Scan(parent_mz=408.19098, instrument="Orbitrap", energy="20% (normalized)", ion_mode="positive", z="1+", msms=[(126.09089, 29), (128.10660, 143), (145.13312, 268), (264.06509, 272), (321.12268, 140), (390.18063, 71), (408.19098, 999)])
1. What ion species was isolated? [M+H]+
2. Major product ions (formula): 264.06509 C16H10NO3+, 145.13312 C7H17N2O+, 128.10660 C7H14NO+
3. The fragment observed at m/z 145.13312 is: C7H17N2O+
4. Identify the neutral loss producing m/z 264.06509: C7H16N2O
5. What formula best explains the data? C23H25N3O4
6. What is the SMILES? O=C(Nc1ccccc1C(=O)NCCCN1CCOCC1)c1cc2ccccc2o1
7. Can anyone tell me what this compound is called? N-(2-{[3-(morpholin-4-yl)propyl]carbamoyl}phenyl)-1-benzofuran-2-carboxamide
